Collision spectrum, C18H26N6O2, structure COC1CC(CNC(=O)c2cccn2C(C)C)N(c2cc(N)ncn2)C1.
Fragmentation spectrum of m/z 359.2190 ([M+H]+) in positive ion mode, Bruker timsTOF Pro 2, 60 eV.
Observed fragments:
strong (>30%): 94.0292 [C5H4NO+]
medium (5-30%): 136.0757 [C8H10NO+] 135.0669 [C6H7N4+] 66.0339 [C4H4N+]
weak (<5%): 175.0987 [C9H11N4+] 180.1131 [C9H14N3O+] 148.0875 [C8H10N3+] 123.0669 [C5H7N4+]
